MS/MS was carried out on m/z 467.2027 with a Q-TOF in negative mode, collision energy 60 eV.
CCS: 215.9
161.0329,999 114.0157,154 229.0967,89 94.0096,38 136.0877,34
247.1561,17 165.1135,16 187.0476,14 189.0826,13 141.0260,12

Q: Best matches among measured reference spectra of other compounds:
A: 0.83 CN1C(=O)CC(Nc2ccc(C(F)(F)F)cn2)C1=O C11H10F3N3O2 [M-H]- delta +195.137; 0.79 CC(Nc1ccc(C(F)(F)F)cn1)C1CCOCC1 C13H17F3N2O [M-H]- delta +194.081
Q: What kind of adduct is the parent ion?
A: [M+HCOO]-
Q: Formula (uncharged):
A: C20H25F3N6O
Q: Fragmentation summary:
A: 229.0967 C11H12F3N2-, 161.0329 C6H4F3N2-, 136.0877 C7H10N3-
Q: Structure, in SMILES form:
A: FC(F)(F)c1ccc(N2CCC(C(=O)NCc3nnc4n3CCCCC4)CC2)nc1
